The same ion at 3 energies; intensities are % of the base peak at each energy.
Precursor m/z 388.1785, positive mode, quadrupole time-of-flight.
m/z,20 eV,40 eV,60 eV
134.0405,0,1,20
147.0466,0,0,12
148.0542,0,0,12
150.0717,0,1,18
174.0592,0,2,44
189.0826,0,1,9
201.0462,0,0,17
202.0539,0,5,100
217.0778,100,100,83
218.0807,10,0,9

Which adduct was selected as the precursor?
[M+H]+
Identify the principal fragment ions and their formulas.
217.0778 C12H10FN2O+, 201.0462 C11H6FN2O+, 174.0592 C10H7FN2+
Molecular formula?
C19H22FN5O3
Translate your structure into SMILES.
CCc1c(C(=O)N(C)Cc2nc(CCOC)no2)cnn1-c1ccc(F)cc1
